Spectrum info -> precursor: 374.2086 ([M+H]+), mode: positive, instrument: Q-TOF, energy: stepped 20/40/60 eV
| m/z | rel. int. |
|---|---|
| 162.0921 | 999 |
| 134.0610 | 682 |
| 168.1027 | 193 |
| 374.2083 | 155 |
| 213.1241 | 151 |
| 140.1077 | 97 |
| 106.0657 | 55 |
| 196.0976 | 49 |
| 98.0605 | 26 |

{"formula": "C20H27N3O4", "smiles": "O=C(NC1CCCOC1c1ccncc1)C1CCC(C(=O)N2CCCC2)O1"}
